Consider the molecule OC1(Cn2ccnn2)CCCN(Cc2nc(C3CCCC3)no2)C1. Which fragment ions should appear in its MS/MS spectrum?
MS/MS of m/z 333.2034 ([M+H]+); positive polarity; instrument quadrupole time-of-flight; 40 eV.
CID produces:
84.0816 19
96.0813 58
97.0762 5
98.0606 23
98.0969 9
99.0682 15
109.0886 7
110.0968 21
112.0763 21
126.0919 32
138.0920 4
149.1078 11
165.1140 4
167.1184 12
178.0990 4
195.1245 100
Collision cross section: 178.0
